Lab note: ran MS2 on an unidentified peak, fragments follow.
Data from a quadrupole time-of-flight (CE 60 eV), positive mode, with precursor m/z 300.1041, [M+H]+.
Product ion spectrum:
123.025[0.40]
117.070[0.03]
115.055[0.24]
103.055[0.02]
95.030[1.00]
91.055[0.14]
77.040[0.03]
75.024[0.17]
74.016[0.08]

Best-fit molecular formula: C17H14FNO3. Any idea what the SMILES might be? c1cc(C(=O)N2CCc3c(cccc3C(=O)O)C2)ccc1F.
